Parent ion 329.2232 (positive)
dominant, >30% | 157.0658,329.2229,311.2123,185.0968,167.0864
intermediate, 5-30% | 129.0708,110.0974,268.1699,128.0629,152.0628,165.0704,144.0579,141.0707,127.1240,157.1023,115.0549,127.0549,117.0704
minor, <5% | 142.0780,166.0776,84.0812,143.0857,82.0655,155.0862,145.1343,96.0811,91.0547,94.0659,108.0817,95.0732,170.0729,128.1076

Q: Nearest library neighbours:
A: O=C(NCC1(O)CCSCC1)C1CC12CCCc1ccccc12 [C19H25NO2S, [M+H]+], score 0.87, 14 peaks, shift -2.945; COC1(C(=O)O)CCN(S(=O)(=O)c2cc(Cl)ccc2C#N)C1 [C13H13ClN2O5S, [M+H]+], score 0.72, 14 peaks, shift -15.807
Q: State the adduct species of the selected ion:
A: [M+H]+
Q: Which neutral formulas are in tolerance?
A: C13H28N8S (+0.5 ppm), C20H28N2O2 (+2.6 ppm), C15H29ClN6 (+5.2 ppm), C17H32N2O2S (-7.7 ppm), C25H28 (-9.7 ppm); 19 CHNOPSFCl formulas within 10 ppm
Q: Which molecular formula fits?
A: C20H28N2O2
Q: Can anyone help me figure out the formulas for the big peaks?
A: 311.2123 C20H27N2O+, 268.1699 C18H22NO+, 185.0968 C13H13O+, 167.0864 C13H11+, 157.0658 C11H9O+, 129.0708 C10H9+, 128.0629 C10H8+, 110.0974 C7H12N+
Q: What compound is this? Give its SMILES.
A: CN1CCC(O)(CNC(=O)C2CC23CCCc2ccccc23)CC1
Q: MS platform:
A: Bruker timsTOF Pro 2
Q: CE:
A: 20/40/60 eV combined
Q: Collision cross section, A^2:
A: 187.5
